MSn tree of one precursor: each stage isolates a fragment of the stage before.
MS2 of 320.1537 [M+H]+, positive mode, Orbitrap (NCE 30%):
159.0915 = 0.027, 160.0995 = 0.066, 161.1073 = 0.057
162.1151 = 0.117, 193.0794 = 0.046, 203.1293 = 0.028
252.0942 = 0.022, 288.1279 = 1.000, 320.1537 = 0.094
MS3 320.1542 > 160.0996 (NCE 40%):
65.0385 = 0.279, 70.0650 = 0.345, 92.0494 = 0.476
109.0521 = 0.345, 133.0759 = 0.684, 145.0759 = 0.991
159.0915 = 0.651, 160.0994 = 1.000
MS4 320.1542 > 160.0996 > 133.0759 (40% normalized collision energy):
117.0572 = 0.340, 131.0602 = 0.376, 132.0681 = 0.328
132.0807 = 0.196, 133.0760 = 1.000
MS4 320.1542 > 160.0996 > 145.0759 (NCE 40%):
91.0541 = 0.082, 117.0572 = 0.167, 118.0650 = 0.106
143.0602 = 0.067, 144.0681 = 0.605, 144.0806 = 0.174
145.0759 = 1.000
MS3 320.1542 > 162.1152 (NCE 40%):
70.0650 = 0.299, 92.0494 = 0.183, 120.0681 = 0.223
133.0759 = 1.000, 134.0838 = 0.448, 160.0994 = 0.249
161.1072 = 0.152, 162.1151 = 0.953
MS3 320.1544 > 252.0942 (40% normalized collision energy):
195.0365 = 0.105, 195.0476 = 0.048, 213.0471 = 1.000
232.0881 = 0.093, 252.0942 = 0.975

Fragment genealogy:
C15H22N5OS+ -(C5H10N3OS)-> C10H12N2+ -(C2H3)-> C8H9N2+
C15H22N5OS+ -(C5H10N3OS)-> C10H12N2+ -(CH3)-> C9H9N2+
C15H22N5OS+ -(C5H8N3OS)-> C10H14N2+
Formula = C15H21N5OS
Smiles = COC(C)c1nsc(NCc2ccnc(N3CCCC3)c2)n1
